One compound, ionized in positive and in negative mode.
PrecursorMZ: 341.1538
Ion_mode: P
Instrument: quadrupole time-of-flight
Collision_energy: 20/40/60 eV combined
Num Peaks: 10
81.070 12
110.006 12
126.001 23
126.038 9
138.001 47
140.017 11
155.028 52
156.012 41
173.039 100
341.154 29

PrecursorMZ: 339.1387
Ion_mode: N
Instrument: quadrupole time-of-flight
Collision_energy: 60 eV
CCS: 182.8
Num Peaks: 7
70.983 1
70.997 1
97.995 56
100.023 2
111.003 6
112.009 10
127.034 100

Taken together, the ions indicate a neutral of 340.1465 from 341.1538 as [M+H]+; 340.1460 from 339.1387 as [M-H]-.
{"formula": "C16H24N2O4S", "fragments": "from the [M+H]+ precursor, 156.012 C6H6NO2S+, 155.028 C6H7N2OS+, 138.001 C6H4NOS+, 126.001 C5H4NOS+, 81.070 C6H9+", "smiles": "N(Cc1nc(C(=O)O)c(C)s1)C(=O)C(O)C1CCCCCCC1"}
